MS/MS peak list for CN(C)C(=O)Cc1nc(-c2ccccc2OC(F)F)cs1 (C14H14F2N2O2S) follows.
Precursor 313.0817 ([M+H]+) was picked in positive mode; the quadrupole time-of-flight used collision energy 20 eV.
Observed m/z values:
dominant, > 30 % | 273.070 [C14H13N2O2S+] 293.076 [C14H14FN2O2S+]
intermediate, 5–30 % | 202.033 313.083 [C14H15F2N2O2S+]
minor, ≤ 5 % | 72.046 [C3H6NO+] 248.018 [C12H7FNO2S+]
Ion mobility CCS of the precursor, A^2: 164.5
